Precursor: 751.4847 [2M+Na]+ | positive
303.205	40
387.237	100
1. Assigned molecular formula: C19H32N4O3
2. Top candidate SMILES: Cc1nc(C2(NC(=O)CCCNC(=O)C(C)(C)C)CCCCCC2)no1
3. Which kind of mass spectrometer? Bruker timsTOF Pro 2
4. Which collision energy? 60 eV
5. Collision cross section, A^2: 271.4
